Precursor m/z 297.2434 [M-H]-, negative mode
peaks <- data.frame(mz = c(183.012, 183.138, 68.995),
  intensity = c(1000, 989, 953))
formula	C18H34O3
precursor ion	C18H33O3-
fragments	183.138 C11H19O2-
class	Lipids and lipid-like molecules > Fatty Acyls > Fatty acids and conjugates
groups	carboxylic acid; alcohol; long alkyl chain
smiles	CCCCCCC(O)CC=CCCCCCCCC(=O)O
name	Ricinoleic acid
instrument	Orbitrap ID-X
collision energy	60% (normalized)
